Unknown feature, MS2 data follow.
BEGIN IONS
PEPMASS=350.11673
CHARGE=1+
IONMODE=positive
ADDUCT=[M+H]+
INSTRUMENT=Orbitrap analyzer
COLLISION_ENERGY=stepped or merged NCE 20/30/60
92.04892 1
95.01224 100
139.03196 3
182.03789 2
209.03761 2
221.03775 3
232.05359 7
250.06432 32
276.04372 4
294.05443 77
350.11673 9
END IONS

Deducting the [M+H]+ adduct from the precursor gives 350.11673 - 1.0073 = 349.1095 Da.
Mass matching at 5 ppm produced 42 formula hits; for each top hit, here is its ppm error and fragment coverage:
C16H19N3O4S -0.5 ppm, 100%
C15H21ClFNO5 +0.6 ppm, 100%
C14H21FNO6P +1.1 ppm, 100%
C8H21ClFN7O3S -1.3 ppm, 100%
Result: C16H19N3O4S (-0.5 ppm, RDBE 9). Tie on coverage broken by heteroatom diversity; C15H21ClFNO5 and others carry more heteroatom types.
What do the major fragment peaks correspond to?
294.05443 C12H12N3O4S+, loss of butene (C4H8)
276.04372 C12H10N3O3S+, loss of C4H10O
250.06432 C11H12N3O2S+, loss of a Boc group, as isobutene + CO2 (C5H8O2)
232.05359 C11H10N3OS+, loss of C5H10O3
95.01224 C5H3O2+, loss of C11H17N3O2S
Structural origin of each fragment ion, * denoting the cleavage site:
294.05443 *OC(=O)N1CCc2nc(NC(=O)c3ccoc3)sc2C1
276.04372 *C(=O)N1CCc2nc(NC(=O)c3ccoc3)sc2C1
250.06432 *N1CCc2nc(NC(=O)c3ccoc3)sc2C1
95.01224 *C(=O)c1ccoc1
The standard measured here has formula C16H19N3O4S and structure CC(C)(C)OC(=O)N1CCc2nc(NC(=O)c3ccoc3)sc2C1.
